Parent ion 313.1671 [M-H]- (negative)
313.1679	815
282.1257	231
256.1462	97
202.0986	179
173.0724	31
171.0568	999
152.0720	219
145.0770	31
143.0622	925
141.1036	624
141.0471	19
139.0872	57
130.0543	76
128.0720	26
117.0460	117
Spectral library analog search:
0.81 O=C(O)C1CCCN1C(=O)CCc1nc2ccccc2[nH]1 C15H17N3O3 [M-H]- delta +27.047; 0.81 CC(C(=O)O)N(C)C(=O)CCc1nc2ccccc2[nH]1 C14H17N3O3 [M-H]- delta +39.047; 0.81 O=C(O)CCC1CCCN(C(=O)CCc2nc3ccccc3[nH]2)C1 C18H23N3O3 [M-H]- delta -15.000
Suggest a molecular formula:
C17H22N4O2
NEUTRAL_LOSSES:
CH5N (methylamine) to 282.1257
Substructures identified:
amide, benzene ring, piperidine, imidazole
Structure, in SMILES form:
CNC(=O)C1CCCCN1C(=O)CCc1nc2ccccc2[nH]1
Which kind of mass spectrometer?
Bruker timsTOF Pro 2
CE:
20/40/60 eV combined
Collision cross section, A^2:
171.5
